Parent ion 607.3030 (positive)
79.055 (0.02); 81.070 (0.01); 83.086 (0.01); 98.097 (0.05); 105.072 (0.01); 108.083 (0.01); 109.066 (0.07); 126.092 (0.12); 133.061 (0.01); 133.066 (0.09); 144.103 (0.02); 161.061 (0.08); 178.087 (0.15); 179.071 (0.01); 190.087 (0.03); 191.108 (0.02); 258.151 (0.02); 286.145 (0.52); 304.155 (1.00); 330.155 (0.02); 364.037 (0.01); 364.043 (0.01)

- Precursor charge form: [2M+H]+
- what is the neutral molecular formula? C17H21NO4
- Fragment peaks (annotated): 304.155 C17H22NO4+, 286.145 C17H20NO3+, 178.087 C10H12NO2+, 161.061 C10H9O2+, 133.066 C9H9O+, 126.092 C7H12NO+, 109.066 C7H9O+, 98.097 C6H12N+
- Structure, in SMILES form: O=C(O)C(CNC(=O)C1COc2ccccc2C1)CC1CC1
- Instrument: Bruker timsTOF Pro 2
- CE: 20/40/60 eV combined
- CCS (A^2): 240.7
